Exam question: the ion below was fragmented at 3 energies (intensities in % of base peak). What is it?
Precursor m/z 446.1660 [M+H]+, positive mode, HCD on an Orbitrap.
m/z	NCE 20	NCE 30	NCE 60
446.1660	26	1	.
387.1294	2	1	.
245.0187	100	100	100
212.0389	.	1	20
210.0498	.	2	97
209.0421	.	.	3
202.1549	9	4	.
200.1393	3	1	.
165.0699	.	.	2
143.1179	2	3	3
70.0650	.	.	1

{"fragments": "245.0187 C14H10ClS+; 212.0389 C14H9Cl+; 210.0498 C14H10S+", "formula": "C23H28ClN3O2S", "smiles": "NC(=O)CCN1CCN(CCOC2Cc3cc(Cl)ccc3Sc3ccccc32)CC1"}
